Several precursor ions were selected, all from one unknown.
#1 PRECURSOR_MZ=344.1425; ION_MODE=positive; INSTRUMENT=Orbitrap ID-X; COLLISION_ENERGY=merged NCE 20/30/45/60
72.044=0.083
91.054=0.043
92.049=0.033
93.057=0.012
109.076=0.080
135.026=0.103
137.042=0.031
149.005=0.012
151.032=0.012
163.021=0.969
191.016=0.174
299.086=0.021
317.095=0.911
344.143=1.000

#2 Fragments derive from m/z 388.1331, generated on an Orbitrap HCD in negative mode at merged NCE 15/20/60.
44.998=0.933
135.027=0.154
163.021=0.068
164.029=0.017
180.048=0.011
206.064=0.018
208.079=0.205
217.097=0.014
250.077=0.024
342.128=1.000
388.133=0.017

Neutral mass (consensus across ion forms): 343.1352 from 344.1425 as [M+H]+, 343.1349 from 388.1331 as [M+HCOO]-
Question: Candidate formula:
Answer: C18H21N3O2S
Question: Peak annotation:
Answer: from the [M+H]+ precursor, 191.016 C10H7O2S+, 163.021 C9H7OS+, 135.026 C8H7S+, 109.076 C6H9N2+, 72.044 C3H6NO+
Question: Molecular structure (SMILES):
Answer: CN(C)C(=O)c1cc2c(s1)CCC(C(=O)NCc1ccncc1)C2
Question: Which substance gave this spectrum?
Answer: N2,N2-DIMETHYL-N5-[(PYRIDIN-4-YL)METHYL]-4,5,6,7-TETRAHYDRO-1-BENZOTHIOPHENE-2,5-DICARBOXAMIDE
